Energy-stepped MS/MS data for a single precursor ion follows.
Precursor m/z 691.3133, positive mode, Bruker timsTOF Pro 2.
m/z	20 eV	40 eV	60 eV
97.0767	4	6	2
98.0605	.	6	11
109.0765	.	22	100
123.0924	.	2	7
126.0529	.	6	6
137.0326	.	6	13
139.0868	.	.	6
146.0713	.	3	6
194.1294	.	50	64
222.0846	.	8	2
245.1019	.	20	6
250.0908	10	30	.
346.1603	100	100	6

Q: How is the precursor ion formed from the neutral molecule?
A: [2M+H]+
Q: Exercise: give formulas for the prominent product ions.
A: 109.0765 C6H9N2+, 98.0605 C5H8NO+
Q: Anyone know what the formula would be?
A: C13H18F3N7O
Q: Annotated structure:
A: Cc1n[nH]c(C)c1C1COCCN1Cc1nnnn1CC(F)(F)F
